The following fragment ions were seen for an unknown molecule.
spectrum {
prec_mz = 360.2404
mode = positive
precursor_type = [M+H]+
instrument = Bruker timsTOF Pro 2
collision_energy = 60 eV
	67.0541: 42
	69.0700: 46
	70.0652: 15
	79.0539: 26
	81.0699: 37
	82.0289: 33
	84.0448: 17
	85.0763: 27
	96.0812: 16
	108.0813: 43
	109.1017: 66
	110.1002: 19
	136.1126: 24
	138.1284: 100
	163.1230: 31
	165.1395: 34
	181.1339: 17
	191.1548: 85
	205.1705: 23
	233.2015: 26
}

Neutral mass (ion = [M+H]+): 360.2404 - 1.0073 = 359.2331 Da.
Exam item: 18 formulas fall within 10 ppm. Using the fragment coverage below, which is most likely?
C16H30FN5O3 -0.4 ppm, 97%
C17H34N3O3P -1.8 ppm, 97%
C19H29N5O2 +2.8 ppm, 97%
C16H33N5O2S -6.6 ppm, 97%
Fragment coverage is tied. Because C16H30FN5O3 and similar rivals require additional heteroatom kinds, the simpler C19H29N5O2 is chosen (+2.8 ppm; RDBE 8).
MS2 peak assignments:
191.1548 C12H19N2+, loss of C7H11N3O2
138.1284 C9H16N+, loss of C10H14N4O2
109.1017 C8H13+, loss of C11H17N5O2
108.0813 C7H10N+, loss of C12H20N4O2
69.0700 C5H9+, loss of C14H21N5O2
Fragment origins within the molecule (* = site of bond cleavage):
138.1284 *CC1CN(*)CCC12CCC2
69.0700 *C1CC(C)C1
So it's CC1CC(C(=O)N2CCC3(CCC3)C(CNC(=O)c3cn(C)nn3)C2)C1, which fits C19H29N5O2.
Note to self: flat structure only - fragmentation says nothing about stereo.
